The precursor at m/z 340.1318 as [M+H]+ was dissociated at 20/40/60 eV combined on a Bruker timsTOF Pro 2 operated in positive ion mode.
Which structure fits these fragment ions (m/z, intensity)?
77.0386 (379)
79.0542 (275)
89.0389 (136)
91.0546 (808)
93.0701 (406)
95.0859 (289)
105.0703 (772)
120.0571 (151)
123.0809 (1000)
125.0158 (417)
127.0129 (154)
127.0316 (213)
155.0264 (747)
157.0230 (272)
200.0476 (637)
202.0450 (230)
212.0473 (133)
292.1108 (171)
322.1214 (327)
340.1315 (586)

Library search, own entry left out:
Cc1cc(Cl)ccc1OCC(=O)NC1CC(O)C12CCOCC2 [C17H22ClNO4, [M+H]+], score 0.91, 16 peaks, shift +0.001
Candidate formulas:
C13H23FNO6P (-0.5 ppm), C10H21F4N3O3S (+1.6 ppm), C15H21N3O4S (-2.2 ppm), C17H22ClNO4 (+2.3 ppm), C14H24F2NO2PS (+3.5 ppm); 59 CHNOPSFCl formulas within 10 ppm
Which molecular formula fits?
C17H22ClNO4
Which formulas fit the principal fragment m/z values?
200.0476 C9H11ClNO2+, 155.0264 C8H8ClO+, 123.0809 C8H11O+, 105.0703 C8H9+, 91.0546 C7H7+
functional_groups:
amide, alcohol, benzene ring, aryl chloride
Report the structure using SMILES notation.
Cc1ccc(Cl)c(OCC(=O)NC2CC(O)C23CCOCC3)c1
